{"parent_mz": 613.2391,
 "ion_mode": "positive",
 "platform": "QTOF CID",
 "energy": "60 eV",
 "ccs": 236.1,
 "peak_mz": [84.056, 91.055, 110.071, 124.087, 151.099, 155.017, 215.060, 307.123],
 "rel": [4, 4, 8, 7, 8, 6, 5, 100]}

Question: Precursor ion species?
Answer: [2M+H]+
Question: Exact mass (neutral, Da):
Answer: 306.1150
Question: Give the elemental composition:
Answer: C14H18N4O2S
Question: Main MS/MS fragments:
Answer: 151.099 C7H11N4+; 124.087 C6H10N3+; 110.071 C5H8N3+
Question: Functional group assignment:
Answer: sulfonamide, benzene ring, pyrrolidine
Question: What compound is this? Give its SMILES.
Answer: c1cc(C)ccc1S(=O)(=O)N1CCC(c2nncn2C)C1
Question: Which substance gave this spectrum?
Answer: 4-methyl-3-[1-(4-methylbenzenesulfonyl)pyrrolidin-3-yl]-4H-1,2,4-triazole
